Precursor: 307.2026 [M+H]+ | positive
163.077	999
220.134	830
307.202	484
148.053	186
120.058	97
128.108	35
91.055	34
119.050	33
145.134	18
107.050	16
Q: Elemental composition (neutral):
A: C17H26N2O3
Q: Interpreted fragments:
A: 220.134 C13H18NO2+; 163.077 C10H11O2+; 148.053 C9H8O2+
Q: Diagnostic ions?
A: 91.055 = benzyl/tropylium
Q: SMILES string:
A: C(C)(CNC(=O)c1ccc(C(C)C)cc1O)N1CCOCC1
Q: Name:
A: 2-hydroxy-N-[2-(morpholin-4-yl)propyl]-4-(propan-2-yl)benzamide
Q: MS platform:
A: Bruker timsTOF Pro 2
Q: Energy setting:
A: stepped 20/40/60 eV
Q: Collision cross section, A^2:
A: 178.2
